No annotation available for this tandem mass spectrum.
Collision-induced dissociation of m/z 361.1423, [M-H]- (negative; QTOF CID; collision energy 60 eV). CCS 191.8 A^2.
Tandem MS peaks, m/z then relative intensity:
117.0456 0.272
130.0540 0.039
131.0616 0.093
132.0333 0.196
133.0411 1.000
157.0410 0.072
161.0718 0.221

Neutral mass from [M-H]-: 361.1423 + 1.0073 = 362.1496 Da.
Elemental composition C19H18N6O2 (+1.2 ppm, RDBE 14), picked from 88 formulas within 10 ppm.
Peak-by-peak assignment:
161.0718 C9H9N2O-, loss of C10H8N4O
157.0410 C9H5N2O-, loss of C10H12N4O
133.0411 C7H5N2O-, loss of C12H12N4O
131.0616 C8H7N2-, loss of C11H10N4O2
130.0540 C8H6N2-, loss of C11H11N4O2
117.0456 C7H5N2-, loss of C12H12N4O2
Fragments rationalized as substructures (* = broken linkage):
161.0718 *n1c(=O)n(CC)c2ccccc21
157.0410 *Cn1c(=O)n(C*)c2ccccc21
133.0411 *n1c(=O)n(*)c2ccccc21
Which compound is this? 2-(3-ethyl-2-oxo-2,3-dihydro-1H-1,3-benzodiazol-1-yl)-N-[3-(1H-1,2,3-triazol-1-yl)phenyl]acetamide, C19H18N6O2, SMILES CCn1c(=O)n(CC(=O)Nc2cccc(-n3ccnn3)c2)c2ccccc21.
